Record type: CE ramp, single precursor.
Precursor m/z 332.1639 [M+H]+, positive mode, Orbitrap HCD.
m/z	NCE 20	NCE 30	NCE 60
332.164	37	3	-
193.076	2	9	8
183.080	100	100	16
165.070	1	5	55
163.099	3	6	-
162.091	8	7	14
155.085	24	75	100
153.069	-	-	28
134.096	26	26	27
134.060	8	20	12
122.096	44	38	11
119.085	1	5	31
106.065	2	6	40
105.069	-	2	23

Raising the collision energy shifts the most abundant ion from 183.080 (C13H11O+) to 155.085 (C12H11+).
1. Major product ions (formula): 183.080 C13H11O+; 165.070 C13H9+; 162.091 C10H12NO+; 155.085 C12H11+; 153.069 C12H9+; 134.096 C9H12N+; 134.060 C8H8NO+; 122.096 C8H12N+
2. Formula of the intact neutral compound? C22H21NO2
3. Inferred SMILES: CCc1ccc(NC(=O)COc2ccccc2-c2ccccc2)cc1
